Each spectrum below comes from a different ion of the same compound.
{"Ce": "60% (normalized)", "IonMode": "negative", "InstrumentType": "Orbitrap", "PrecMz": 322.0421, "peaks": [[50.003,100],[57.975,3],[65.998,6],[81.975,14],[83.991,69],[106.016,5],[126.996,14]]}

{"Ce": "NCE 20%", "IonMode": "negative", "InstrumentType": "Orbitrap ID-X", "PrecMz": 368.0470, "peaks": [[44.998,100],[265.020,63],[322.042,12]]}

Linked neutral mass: 323.0494 from 322.0421 as [M-H]-; 323.0488 from 368.0470 as [M+HCOO]-
Q: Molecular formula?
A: C14H14ClN3O2S
Q: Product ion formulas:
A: from the [M-H]- precursor, 81.975 C3NS-; 50.003 C3N-
Q: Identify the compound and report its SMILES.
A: CNC(=O)c1nc(C(=O)NCCc2ccc(Cl)cc2)cs1
Q: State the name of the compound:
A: N4-[2-(4-CHLOROPHENYL)ETHYL]-N2-METHYL-1,3-THIAZOLE-2,4-DICARBOXAMIDE
